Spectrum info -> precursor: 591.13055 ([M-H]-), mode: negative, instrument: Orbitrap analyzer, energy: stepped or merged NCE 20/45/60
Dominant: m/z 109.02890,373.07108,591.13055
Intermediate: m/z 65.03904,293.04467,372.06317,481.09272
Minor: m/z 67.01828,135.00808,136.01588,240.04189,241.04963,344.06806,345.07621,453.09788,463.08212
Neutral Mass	592.1369
Candidate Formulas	C23H29FN2O13S (+0.7 ppm), C34H24O10 (+1.5 ppm), C33H20ClF3N6 (-2.0 ppm); 455 CHNOPSFCl formulas within 5 ppm
Formula	C34H24O10
Precursor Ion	C34H23O10-
Rdbe	23
Smiles	CC12CC(c3ccc(O)cc3O1)C13OC1(c1ccc(O)cc1O)Oc1cc(-c4cc5ccc(O)cc5o4)cc(O)c1C3C2=O
Name	Mulberrofuran q
Reported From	Morus alba, Morus mongolica
